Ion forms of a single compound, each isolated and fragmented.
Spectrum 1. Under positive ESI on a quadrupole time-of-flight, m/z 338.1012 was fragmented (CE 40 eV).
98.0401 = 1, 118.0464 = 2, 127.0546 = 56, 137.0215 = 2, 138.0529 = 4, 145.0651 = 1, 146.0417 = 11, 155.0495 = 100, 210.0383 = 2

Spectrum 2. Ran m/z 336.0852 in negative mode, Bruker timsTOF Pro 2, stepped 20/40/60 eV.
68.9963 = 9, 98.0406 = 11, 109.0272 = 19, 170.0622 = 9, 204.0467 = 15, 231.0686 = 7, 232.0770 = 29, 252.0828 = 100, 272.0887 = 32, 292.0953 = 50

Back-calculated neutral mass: 337.0939 from 338.1012 as [M+H]+, 337.0925 from 336.0852 as [M-H]-.
- Which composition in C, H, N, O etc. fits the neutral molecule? C17H14F3NO3
- Identify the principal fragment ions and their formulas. from the [M-H]- precursor, 292.0953 C16H13F3NO-; 272.0887 C16H12F2NO-; 252.0828 C16H11FNO-; 232.0770 C16H10NO-; 109.0272 C4H4F3-
- Elucidated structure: O=C(c1ccc2ccccc2c1)N1CCC(C(=O)O)(C(F)(F)F)C1
